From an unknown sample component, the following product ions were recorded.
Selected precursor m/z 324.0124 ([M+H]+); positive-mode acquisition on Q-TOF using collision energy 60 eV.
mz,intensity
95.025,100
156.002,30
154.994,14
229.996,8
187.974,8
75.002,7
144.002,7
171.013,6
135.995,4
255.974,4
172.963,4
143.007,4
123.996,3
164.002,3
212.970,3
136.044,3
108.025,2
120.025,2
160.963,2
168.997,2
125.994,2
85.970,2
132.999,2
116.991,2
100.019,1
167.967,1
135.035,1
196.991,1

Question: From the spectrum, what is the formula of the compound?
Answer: C12H7ClFN5OS
Question: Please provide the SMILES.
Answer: O=C(Nc1nnc(-c2c(F)cccc2Cl)s1)c1cc[nH]n1
